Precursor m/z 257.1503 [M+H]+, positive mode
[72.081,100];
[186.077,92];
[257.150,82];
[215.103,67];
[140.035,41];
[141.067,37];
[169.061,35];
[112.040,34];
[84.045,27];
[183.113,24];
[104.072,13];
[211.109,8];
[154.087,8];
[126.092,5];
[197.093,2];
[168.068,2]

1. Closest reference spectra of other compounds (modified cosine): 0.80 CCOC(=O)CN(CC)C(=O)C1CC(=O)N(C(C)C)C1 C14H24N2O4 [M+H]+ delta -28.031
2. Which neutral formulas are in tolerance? C9H21FN2O5 (-1.7 ppm), C12H20N2O4 (+2.8 ppm), C10H17FN6O (-6.9 ppm); 11 CHNOPSFCl formulas within 10 ppm
3. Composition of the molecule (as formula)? C12H20N2O4
4. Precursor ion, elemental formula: C12H21N2O4+
5. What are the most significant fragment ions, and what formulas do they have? 215.103 C9H15N2O4+; 186.077 C8H12NO4+; 169.061 C7H9N2O3+; 141.067 C6H9N2O2+; 140.035 C6H6NO3+; 112.040 C5H6NO2+; 84.045 C4H6NO+; 72.081 C4H10N+
6. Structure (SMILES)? CCOC(=O)CNC(=O)C1CC(=O)N(C(C)C)C1
7. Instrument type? Bruker timsTOF Pro 2
8. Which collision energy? 20 eV
9. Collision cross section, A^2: 160.0
